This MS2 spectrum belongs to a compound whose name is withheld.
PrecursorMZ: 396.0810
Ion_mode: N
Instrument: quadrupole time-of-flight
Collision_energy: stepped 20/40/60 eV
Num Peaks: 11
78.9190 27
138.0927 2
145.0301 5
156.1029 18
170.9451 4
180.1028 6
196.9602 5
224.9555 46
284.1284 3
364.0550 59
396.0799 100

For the [M-H]- case the neutral comes to 396.0810 + 1.0073 = 397.0883 Da.
Allowing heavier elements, C18H24BrNO4 fits at -1.5 ppm (RDBE 7).
Fragment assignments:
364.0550 C17H19BrNO3-, loss of methanol (CH4O)
224.9555 C9H6BrO2-, loss of C9H17NO2
196.9602 C8H6BrO-, loss of C10H17NO3
180.1028 C10H14NO2-, loss of C8H9BrO2
170.9451 C6H4BrO-, loss of C12H19NO3
156.1029 C8H14NO2-, loss of C10H9BrO2
78.9190 Br-, loss of C18H23NO4; bromide
Record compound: 3-{1-[3-(5-bromo-2-methoxyphenyl)propanoyl]piperidin-3-yl}propanoic acid [C18H24BrNO4] COc1ccc(Br)cc1CCC(=O)N1CCCC(CCC(=O)O)C1
